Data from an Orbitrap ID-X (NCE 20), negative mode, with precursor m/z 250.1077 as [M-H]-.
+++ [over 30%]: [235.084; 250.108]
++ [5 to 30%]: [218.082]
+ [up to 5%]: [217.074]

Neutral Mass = 251.1158
Formula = C13H17NO4
Fragments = 235.084 C12H13NO4-; 218.082 C12H12NO3-
Neutral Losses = CH3 (a methyl radical) to 235.084, CH4O (methanol) to 218.082
Class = Benzenoids > Benzene and substituted derivatives > Benzoic acids and derivatives
Smiles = C(=C)Cc1cc(OC)c(O)c(C(=O)NCCO)c1
Name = Alibendol
